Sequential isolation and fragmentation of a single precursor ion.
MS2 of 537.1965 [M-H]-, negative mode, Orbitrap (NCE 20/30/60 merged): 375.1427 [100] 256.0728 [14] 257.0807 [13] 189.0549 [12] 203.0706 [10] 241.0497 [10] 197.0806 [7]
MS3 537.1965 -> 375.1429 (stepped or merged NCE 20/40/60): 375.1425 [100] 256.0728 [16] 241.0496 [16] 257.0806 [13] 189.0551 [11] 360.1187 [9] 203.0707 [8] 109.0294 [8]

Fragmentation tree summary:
C26H33O12- -(C6H10O5)-> C20H23O7-
Question: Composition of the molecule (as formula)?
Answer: C26H34O12
Question: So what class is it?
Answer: Lignans, neolignans and related compounds / Lignan glycosides
Question: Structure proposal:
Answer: C1(O)C(O)C(CO)OC(Oc2ccc(C3c4cc(O)c(OC)cc4CC(O)(CO)C3CO)cc2OC)C1O
Question: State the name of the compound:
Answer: (+)-Cycloolivil glucoside
